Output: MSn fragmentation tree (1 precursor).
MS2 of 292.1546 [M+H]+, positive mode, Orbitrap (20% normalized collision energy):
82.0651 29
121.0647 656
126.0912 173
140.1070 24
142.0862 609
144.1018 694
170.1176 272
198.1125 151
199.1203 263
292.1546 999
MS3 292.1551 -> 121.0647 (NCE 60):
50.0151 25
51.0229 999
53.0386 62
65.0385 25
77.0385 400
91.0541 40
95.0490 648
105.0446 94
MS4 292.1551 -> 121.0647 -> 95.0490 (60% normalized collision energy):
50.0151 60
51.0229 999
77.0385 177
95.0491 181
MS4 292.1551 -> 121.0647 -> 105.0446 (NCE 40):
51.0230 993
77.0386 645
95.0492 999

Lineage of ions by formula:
C16H22NO4+ -(C8H13NO3)-> C8H9O+ -(C2H2)-> C6H7O+
1. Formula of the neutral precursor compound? C16H21NO4
2. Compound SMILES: CC(Oc1ccccc1)C(=O)N1CCC(CC(=O)O)CC1
